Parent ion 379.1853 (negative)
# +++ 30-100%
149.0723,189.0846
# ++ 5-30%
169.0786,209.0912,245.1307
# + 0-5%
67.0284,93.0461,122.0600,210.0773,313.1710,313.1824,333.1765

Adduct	[M+HCOO]-
Neutral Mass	334.1868
Formula	C16H25F3N2O2
Precursor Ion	C17H26F3N2O4-
Fragments	313.1710 C16H23F2N2O2-, 209.0912 C8H12F3N2O-, 189.0846 C8H11F2N2O-, 169.0786 C8H10FN2O-, 122.0600 C7H8NO-
Smiles	C(O)C1C2CCC(C2)C1NC(=O)C1CCN(CC(F)(F)F)CC1
Instrument	Bruker timsTOF Pro 2
Collision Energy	60 eV
Ccs	188.7
